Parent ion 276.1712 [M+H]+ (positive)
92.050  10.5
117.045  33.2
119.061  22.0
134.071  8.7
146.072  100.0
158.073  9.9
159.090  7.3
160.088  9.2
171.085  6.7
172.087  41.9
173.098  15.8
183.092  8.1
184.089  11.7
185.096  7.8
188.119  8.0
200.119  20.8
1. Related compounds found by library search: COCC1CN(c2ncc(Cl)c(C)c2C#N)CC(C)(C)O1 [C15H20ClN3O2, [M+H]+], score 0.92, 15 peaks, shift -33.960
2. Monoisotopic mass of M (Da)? 275.1634
3. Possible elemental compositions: C15H21N3O2 (+2.0 ppm), C12H22FN3O3 (-2.2 ppm), C10H21F4N3O (+6.7 ppm), C8H18FN9O (+7.6 ppm); 8 CHNOPSFCl formulas within 10 ppm
4. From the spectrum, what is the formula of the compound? C15H21N3O2
5. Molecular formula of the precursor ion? C15H22N3O2+
6. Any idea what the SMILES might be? COCC1CN(c2nc(C)ccc2C#N)CC(C)(C)O1
7. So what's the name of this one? 2-[6-(methoxymethyl)-2,2-dimethylmorpholin-4-yl]-6-methylpyridine-3-carbonitrile
8. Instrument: Bruker timsTOF Pro 2
9. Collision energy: 40 eV
10. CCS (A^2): 161.5
